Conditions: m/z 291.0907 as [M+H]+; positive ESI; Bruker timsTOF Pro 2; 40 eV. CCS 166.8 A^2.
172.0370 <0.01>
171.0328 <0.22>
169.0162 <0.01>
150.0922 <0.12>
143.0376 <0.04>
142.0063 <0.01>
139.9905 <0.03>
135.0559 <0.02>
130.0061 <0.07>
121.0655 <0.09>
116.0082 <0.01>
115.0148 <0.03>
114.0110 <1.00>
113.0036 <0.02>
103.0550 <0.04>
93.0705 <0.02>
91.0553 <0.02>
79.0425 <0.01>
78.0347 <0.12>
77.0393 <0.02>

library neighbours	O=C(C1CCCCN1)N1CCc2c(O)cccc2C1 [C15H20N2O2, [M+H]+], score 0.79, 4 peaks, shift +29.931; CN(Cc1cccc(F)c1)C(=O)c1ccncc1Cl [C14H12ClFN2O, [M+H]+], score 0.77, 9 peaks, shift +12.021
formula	C15H15ClN2O2
fragments	171.0328 C7H8ClN2O+; 150.0922 C9H12NO+; 114.0110 C5H5ClN+
smiles	CC(c1cccc(O)c1)N(C)C(=O)c1ccncc1Cl
